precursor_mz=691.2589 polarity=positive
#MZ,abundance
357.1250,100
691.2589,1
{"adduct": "[2M+Na]+", "neutral_mass": "334.1351", "formula": "C17H22N2O3S", "rdbe": "8", "instrument": "Bruker timsTOF Pro 2", "collision_energy": "20 eV", "ccs": "245.6"}
